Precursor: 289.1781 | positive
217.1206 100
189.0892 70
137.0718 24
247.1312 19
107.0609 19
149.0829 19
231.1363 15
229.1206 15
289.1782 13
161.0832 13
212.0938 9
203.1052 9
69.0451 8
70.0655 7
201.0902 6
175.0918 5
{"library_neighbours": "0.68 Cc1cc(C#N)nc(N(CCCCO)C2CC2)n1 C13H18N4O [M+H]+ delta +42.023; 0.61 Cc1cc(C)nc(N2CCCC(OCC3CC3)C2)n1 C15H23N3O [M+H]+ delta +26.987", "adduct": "[M+H]+", "formula": "C14H20N6O", "precursor_ion": "C14H21N6O+", "fragments": "247.1312 C11H15N6O+; 231.1363 C11H15N6+; 217.1206 C10H13N6+; 189.0892 C8H9N6+; 149.0829 C7H9N4+", "smiles": "CC1CCN(c2cc(-n3cccn3)nc(N)n2)CC(C)O1", "instrument": "Bruker timsTOF Pro 2", "collision_energy": "40 eV", "ccs": "169.9"}
